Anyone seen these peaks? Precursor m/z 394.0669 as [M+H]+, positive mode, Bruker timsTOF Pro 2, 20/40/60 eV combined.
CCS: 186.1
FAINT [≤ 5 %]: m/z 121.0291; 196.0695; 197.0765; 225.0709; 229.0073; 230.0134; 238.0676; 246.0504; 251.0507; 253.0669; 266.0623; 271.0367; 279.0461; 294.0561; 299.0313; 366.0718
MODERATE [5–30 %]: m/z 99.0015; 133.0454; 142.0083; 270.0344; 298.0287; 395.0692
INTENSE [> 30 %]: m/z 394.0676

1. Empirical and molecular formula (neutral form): C20H12FN3O3S
2. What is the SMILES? C1(c2ccc(F)cc2)c2c(oc3ccccc3c2=O)C(=O)N1c1nnc(C)s1
3. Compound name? 1-(4-fluorophenyl)-2-(5-methyl-1,3,4-thiadiazol-2-yl)-1H,2H,3H,9H-chromeno[2,3-c]pyrrole-3,9-dione
